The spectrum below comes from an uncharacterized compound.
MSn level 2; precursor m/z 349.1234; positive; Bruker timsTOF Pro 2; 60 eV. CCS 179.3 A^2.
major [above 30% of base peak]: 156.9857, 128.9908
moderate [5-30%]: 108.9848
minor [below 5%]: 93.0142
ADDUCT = [M+H]+
FORMULA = C17H18ClFN4O
SMILES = O=C(c1ccc(Cl)cc1F)N1CCC(c2nncn2C2CC2)CC1
